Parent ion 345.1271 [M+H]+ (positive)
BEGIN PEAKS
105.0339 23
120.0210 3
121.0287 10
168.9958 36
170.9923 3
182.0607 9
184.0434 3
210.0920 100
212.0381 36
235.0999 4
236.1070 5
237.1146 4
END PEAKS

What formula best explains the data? C18H20N2O3S. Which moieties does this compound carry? amide; sulfonamide; benzene ring. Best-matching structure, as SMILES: CN(C)S(=O)(=O)c1cccc(C(=O)N2CCCc3ccccc32)c1. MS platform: Bruker timsTOF Pro 2. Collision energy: 40 eV. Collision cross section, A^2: 177.6.
